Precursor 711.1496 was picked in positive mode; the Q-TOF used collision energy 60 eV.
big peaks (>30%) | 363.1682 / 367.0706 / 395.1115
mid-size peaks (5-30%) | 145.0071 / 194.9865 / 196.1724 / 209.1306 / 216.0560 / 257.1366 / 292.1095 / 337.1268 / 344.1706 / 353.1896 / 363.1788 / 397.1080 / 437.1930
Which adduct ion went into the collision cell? [2M+Na]+
State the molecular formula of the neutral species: C15H15F3N2O2S
Please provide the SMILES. O=S(N)(=O)c1ccc(NCc2ccccc2C)cc1C(F)(F)F
